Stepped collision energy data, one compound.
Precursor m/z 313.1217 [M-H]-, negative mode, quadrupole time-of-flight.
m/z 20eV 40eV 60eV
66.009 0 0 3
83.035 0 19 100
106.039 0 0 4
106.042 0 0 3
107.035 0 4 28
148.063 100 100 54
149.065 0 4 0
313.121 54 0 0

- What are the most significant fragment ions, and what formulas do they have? 148.063 C6H6N5-
- Which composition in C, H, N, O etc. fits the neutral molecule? C15H15FN6O
- Can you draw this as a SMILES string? Cc1cc(NCCNC(=O)c2cccc(F)c2)n2ncnc2n1
